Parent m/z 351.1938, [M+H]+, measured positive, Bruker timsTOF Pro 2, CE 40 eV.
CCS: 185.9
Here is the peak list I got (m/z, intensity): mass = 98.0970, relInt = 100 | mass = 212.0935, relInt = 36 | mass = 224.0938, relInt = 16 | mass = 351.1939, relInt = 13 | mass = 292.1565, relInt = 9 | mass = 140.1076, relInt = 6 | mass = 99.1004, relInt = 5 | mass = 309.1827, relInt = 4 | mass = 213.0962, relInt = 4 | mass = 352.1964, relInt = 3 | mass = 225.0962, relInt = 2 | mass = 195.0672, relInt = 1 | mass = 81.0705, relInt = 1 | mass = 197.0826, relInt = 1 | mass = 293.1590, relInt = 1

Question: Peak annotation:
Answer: 224.0938 C12H10N5+, 212.0935 C11H10N5+, 98.0970 C6H12N+
Question: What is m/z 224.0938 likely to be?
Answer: C12H10N5+
Question: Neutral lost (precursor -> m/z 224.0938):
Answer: C7H13NO
Question: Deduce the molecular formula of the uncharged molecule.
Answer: C19H22N6O
Question: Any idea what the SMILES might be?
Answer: CC(=O)N1CCC(CNc2ncnc3c2ncn3-c2ccccc2)CC1
Question: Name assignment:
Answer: 1-(4-{[(9-phenyl-9H-purin-6-yl)amino]methyl}piperidin-1-yl)ethan-1-one
